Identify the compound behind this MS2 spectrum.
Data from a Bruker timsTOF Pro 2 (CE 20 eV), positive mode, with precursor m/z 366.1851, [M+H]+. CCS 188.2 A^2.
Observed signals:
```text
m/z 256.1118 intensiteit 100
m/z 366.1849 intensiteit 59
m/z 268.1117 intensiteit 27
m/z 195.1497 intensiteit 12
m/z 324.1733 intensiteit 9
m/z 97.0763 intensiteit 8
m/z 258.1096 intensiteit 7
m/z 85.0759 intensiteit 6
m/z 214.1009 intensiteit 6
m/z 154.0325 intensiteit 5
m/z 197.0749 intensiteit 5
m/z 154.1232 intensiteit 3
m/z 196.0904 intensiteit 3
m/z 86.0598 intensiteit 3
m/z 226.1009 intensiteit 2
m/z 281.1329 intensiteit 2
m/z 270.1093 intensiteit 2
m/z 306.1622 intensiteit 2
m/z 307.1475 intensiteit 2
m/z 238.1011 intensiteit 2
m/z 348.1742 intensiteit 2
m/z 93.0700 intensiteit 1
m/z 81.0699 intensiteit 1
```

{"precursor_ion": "C18H28N3O3S+", "fragments": "268.1117 C12H18N3O2S+; 256.1118 C11H18N3O2S+; 195.1497 C11H19N2O+", "formula": "C18H27N3O3S", "rdbe": "7", "smiles": "CCCc1ncc(C(=O)N2CCN(C(C)=O)C3(CCOCC3)CC2)s1"}
